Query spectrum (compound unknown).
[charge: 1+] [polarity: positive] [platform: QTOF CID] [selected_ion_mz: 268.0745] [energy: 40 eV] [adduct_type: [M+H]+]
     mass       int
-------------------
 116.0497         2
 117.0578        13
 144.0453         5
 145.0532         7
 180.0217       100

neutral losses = C4H8O2 (C4H8O2) to 180.0217
formula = C13H14ClNO3
smiles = COCC(O)COc1cnc2ccc(Cl)cc2c1
name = (2S)-1-[(6-chloroquinolin-3-yl)oxy]-3-methoxypropan-2-ol
